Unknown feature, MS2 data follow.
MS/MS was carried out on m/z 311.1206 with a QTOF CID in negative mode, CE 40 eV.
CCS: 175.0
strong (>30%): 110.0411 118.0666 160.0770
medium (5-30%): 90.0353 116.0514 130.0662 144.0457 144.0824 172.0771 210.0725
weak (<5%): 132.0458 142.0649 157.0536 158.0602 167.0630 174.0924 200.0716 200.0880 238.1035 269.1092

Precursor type [M-H]-; M(neutral) = 311.1206 + 1.0073 = 312.1279 Da.
Neutral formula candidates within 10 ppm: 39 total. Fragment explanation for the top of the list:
C18H17FN2O2 +1.5 ppm, 100%
C8H15F3N8O2 +2.8 ppm, 99%
C11H14F2N8O +6.4 ppm, 100%
C13H20N4O3S +7.3 ppm, 99%
Both C18H17FN2O2 and C11H14F2N8O account for the product ions equally. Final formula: C18H17FN2O2 (+1.5 ppm, RDBE 11).
With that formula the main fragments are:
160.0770 C10H10NO-, loss of C8H6FNO
144.0824 C10H10N-, loss of C8H6FNO2
144.0457 C9H6NO-, loss of C9H10FNO
130.0662 C9H8N-, loss of C9H8FNO2
118.0666 C8H8N-, loss of C10H8FNO2
110.0411 C6H5FN-, loss of C12H11NO2
90.0353 C6H4N-, loss of C12H12FNO2
Spectrum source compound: O=C(CN1C(=O)CCCc2ccccc21)Nc1cccc(F)c1, C18H17FN2O2.
